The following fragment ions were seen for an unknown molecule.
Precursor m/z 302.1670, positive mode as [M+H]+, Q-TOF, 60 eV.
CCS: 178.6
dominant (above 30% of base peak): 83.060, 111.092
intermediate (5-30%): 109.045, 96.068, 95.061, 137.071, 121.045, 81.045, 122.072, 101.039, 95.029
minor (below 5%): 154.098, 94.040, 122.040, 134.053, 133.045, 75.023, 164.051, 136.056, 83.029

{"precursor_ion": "C17H21FN3O+", "formula": "C17H20FN3O", "groups": "amide, benzene ring, pyrazole, aryl fluoride", "smiles": "CCc1cc(C(=O)NC2(c3cccc(F)c3)CCC2)n(C)n1"}
